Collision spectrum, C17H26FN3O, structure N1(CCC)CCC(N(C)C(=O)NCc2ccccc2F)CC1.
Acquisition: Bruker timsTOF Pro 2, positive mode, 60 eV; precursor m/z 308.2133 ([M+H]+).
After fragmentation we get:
dominant [> 30 %]: 84.082 [C5H10N+], 126.129 [C8H16N+]
intermediate [5–30 %]: 82.067 [C5H8N+], 96.082 [C6H10N+], 98.097 [C6H12N+], 109.046 [C7H6F+], 124.113 [C8H14N+]
minor [≤ 5 %]: 72.082 [C4H10N+], 83.031, 111.105 [C7H13N+]
